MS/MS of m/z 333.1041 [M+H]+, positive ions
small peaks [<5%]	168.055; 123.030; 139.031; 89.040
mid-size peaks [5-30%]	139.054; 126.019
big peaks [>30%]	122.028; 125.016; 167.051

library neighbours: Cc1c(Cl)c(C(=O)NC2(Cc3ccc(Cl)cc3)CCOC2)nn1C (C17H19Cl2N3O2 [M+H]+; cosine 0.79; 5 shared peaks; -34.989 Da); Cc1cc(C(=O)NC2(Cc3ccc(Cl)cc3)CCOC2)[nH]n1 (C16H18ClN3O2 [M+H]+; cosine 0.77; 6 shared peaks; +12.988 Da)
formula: C14H21ClN2O3S
smiles: CC(NS(C)(=O)=O)C(=O)NC(C)(C)Cc1ccccc1Cl
instrument: Bruker timsTOF Pro 2
collision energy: 20/40/60 eV combined
ccs: 170.5
